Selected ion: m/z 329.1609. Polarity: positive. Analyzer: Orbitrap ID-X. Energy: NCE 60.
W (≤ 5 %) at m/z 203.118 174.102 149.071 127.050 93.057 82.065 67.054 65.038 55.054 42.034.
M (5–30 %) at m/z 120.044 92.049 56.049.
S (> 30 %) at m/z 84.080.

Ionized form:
[M+H]+
What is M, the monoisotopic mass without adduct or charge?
328.1535
Which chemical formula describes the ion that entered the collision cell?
C17H21N4O3+
Major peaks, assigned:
120.044 C7H6NO+; 92.049 C6H6N+; 84.080 C5H10N+; 56.049 C3H6N+
What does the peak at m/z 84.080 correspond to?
C5H10N+
Identify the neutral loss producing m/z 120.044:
C10H15N3O2
Which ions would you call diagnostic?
84.080 = tetrahydropyridinium (piperidine type)
Assigned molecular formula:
C17H20N4O3
Compute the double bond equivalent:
10
Notes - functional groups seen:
amide, methoxy, pyridine, piperidine
Connectivity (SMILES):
COc1nccnc1OC1CCCN(C(=O)Cc2cccnc2)C1
